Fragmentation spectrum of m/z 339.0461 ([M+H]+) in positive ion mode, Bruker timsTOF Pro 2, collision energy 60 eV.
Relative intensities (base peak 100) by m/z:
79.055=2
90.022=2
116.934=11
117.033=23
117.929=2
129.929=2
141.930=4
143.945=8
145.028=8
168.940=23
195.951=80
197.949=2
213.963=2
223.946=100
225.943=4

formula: C13H15BrN4O2
fragments: 223.946 C7H3BrN3O+, 195.951 C6H3BrN3+
smiles: CC1(C)OCCC1NC(=O)c1cnn2cc(Br)cnc12
